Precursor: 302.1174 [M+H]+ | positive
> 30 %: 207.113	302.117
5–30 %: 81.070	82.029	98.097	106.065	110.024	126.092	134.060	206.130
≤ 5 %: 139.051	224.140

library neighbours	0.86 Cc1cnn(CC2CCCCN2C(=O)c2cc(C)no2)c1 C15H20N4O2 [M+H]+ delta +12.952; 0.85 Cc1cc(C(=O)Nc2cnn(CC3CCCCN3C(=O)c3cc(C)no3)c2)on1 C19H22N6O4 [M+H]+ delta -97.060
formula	C12H19N3O4S
precursor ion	C12H20N3O4S+
fragments	207.113 C11H15N2O2+, 206.130 C11H16N3O+, 126.092 C7H12NO+, 110.024 C5H4NO2+, 106.065 C7H8N+, 98.097 C6H12N+, 82.029 C4H4NO+, 81.070 C6H9+
smiles	o1nc(C)cc1C(=O)N1CCCCC1CNS(C)(=O)=O
instrument	Bruker timsTOF Pro 2
collision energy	stepped 20/40/60 eV
ccs	163.7
